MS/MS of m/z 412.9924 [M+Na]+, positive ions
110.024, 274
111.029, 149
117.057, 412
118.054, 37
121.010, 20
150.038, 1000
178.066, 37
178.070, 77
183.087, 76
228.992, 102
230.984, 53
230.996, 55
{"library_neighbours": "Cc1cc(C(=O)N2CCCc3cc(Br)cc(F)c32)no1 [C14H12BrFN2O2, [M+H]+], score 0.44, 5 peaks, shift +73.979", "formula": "C17H15BrN2O2S", "fragments": "150.038 C8H8NS+; 118.054 C7H6N2+; 117.057 C8H7N+", "smiles": "C1Sc2ccccc2N(CC(=O)Nc2ccc(C)cc2Br)C1=O", "instrument": "Bruker timsTOF Pro 2", "collision_energy": "60 eV", "ccs": "186.5"}
